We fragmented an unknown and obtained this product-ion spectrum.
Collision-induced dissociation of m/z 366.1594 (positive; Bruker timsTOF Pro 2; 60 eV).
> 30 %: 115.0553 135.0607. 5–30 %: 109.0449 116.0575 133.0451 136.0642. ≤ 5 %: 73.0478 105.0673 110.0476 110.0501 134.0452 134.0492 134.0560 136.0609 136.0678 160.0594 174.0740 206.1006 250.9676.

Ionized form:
[M+Na]+
So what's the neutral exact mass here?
343.1696
Deduce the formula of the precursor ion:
C19H22FN3NaO2+
Empirical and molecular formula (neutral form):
C19H22FN3O2
Anyone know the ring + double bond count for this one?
10
Identify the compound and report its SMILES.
Cc1cc(CN2CCN(C(=O)C3(c4ccc(F)cc4)CC3)CC2)no1
Known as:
1-[1-(4-fluorophenyl)cyclopropanecarbonyl]-4-[(5-methyl-1,2-oxazol-3-yl)methyl]piperazine
